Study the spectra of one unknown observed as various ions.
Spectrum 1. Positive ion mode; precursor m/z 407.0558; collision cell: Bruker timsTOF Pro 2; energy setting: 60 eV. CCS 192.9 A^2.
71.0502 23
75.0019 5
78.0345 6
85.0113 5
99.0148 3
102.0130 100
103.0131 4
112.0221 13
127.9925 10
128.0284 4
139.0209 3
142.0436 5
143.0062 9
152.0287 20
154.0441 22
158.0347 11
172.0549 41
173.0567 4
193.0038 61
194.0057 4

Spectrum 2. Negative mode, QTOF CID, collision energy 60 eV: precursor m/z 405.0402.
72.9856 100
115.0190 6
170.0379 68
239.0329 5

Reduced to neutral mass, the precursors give 406.0485 from 407.0558 as [M+H]+, 406.0475 from 405.0402 as [M-H]-.
Formula	C15H14ClF3N4O2S
Fragments	from the [M+H]+ precursor, 142.0436 C5H8N3S+; 102.0130 C2H4N3S+; 71.0502 C4H7O+
Name	1-{[4-chloro-3-(trifluoromethyl)phenyl]methyl}-3-[5-(oxolan-2-yl)-1,3,4-thiadiazol-2-yl]urea
Smiles	O=C(NCc1ccc(Cl)c(C(F)(F)F)c1)Nc1nnc(C2CCCO2)s1
